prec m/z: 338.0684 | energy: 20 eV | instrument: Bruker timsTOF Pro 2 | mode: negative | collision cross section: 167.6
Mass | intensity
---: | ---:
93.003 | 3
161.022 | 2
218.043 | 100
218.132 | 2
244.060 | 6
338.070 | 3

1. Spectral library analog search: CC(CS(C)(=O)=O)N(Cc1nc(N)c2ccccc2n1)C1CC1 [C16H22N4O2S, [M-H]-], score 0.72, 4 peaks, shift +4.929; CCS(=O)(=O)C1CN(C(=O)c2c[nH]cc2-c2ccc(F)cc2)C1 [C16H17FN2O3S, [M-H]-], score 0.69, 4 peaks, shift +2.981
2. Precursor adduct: [M-H]-
3. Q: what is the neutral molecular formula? C13H16F3NO4S
4. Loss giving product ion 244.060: C2H6O2S
5. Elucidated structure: c1(C(F)(F)F)ccc(C(=O)N(C)CCS(=O)(=O)CC)c(O)c1
